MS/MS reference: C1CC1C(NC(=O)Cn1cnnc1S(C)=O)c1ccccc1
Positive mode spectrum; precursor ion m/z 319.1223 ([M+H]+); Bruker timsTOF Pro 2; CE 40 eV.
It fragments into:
| ProductMz | int |
| ----- | ----- |
| 91.0544 | 100 |
| 103.0538 | 4 |
| 115.0545 | 7 |
| 116.0623 | 24 |
| 129.0702 | 22 |
| 131.0861 | 94 |
| 174.0216 | 6 |
CCS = 171.6
